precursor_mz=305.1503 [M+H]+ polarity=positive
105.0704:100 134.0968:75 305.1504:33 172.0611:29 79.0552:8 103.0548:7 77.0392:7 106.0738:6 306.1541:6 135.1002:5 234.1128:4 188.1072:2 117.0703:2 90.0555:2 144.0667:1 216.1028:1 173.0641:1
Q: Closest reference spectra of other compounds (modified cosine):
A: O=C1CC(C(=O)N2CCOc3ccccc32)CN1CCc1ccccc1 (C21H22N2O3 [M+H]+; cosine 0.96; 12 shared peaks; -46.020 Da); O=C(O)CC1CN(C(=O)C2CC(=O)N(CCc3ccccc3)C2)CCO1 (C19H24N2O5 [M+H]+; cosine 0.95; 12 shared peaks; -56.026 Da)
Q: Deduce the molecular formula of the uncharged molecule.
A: C16H20N2O4
Q: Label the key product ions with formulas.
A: 172.0611 C7H10NO4+; 134.0968 C9H12N+; 105.0704 C8H9+
Q: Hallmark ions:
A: 77.0392 = phenyl
Q: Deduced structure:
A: CN(CC(=O)O)C(=O)C1CC(=O)N(CCc2ccccc2)C1
Q: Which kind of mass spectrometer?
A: Bruker timsTOF Pro 2
Q: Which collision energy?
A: 20/40/60 eV combined
